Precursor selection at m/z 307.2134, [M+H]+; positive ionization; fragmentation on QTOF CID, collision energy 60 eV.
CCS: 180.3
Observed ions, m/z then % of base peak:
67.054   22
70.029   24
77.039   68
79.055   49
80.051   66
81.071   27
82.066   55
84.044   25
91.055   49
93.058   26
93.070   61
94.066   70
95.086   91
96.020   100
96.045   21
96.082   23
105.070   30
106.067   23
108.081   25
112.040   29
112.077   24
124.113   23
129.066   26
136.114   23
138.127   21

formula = C16H26N4O2
smiles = OCCN(CC1CCCCC1)C(=O)c1cn(CC2CC2)nn1
